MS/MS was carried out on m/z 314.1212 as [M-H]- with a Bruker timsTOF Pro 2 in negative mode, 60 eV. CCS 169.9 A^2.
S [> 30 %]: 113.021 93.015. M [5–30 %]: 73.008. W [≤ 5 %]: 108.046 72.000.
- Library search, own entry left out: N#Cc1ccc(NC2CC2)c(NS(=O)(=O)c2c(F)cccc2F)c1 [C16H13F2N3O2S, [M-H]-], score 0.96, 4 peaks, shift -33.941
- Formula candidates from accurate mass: C15H19F2NO4 (+0.8 ppm), C10H22FN3O5S (+6.5 ppm), C12H19FN5O2P (+7.7 ppm); 40 CHNOPSFCl formulas within 10 ppm
- Top-ranked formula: C15H19F2NO4
- Structure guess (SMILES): O=C(NCC1(OCCO)CCOCC1)c1cc(F)cc(F)c1
